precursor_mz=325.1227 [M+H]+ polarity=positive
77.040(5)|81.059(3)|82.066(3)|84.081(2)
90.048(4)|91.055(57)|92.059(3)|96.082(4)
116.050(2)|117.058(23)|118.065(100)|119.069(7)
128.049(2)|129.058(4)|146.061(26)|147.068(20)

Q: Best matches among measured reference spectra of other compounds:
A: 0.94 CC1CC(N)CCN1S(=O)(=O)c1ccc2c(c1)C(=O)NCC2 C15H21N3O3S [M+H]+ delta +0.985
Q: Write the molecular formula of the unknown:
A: C15H20N2O4S
Q: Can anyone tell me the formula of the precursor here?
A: C15H21N2O4S+
Q: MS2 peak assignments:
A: 147.068 C9H9NO+, 146.061 C9H8NO+, 118.065 C8H8N+, 117.058 C8H7N+, 91.055 C7H7+
Q: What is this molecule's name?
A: 7-{[(3S,4S)-3-(hydroxymethyl)-4-methylpyrrolidin-1-yl]sulfonyl}-1,2,3,4-tetrahydroisoquinolin-1-one
Q: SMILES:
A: C(O)C1CN(S(=O)(=O)c2ccc3c(c2)C(=O)NCC3)CC1C
Q: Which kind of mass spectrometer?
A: Bruker timsTOF Pro 2
Q: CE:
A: 60 eV
Q: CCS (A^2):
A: 170.3
